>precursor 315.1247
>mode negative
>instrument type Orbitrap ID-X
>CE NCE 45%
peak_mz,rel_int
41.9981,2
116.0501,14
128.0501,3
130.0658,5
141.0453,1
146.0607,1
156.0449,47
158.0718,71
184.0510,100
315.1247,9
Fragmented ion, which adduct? [M-H]-. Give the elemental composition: C19H16N4O. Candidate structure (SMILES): O=C(Cn1ccc2ccccc21)Nc1ccc(-c2ccn[nH]2)cc1.
